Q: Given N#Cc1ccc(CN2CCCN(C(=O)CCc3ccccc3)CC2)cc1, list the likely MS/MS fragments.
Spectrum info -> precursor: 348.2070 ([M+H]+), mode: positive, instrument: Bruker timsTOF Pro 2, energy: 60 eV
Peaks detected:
105.071(100)[C8H9+] 116.050(81)[C8H6N+] 91.055(47)[C7H7+] 79.054(18)[C6H7+] 103.055(18)[C8H7+] 77.039(16)[C6H5+] 89.039(13)[C7H5+] 99.093(5)[C5H11N2+]
Collision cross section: 185.2
